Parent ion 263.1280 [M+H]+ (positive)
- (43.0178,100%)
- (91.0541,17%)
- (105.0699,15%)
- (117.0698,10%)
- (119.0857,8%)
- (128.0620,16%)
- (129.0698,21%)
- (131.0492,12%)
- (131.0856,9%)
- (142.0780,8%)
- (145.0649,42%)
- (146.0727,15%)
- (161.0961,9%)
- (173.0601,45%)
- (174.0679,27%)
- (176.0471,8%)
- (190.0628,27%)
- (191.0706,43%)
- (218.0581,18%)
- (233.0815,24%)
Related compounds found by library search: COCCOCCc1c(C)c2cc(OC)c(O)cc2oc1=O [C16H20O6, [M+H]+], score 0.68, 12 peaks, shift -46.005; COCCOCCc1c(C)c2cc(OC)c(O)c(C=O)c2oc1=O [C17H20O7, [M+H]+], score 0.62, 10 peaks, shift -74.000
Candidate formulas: C15H18O4 (+0.8 ppm), C12H19FO5 (-3.5 ppm), C10H19ClN4O2 (+4.1 ppm), C9H19N4O3P (+4.8 ppm); 8 CHNOPSFCl formulas within 5 ppm
Provide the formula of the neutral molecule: C15H18O4
What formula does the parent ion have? C15H19O4+
Peak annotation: 233.0815 C13H13O4+, 191.0706 C11H11O3+, 190.0628 C11H10O3+, 174.0679 C11H10O2+, 173.0601 C11H9O2+, 145.0649 C10H9O+, 129.0698 C10H9+, 43.0178 C2H3O+
Chemical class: Organoheterocyclic compounds > Benzopyrans > 1-benzopyrans
Proposed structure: COc1cc(C(C)=O)c(OC)c2c1OC(C)(C)C=C2
Structure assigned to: Ethanone, 1-(5,8-dimethoxy-2,2-dimethyl-2H-1-benzopyran-6-yl)-
Which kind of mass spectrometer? Orbitrap ID-X
Which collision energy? 60% (normalized)
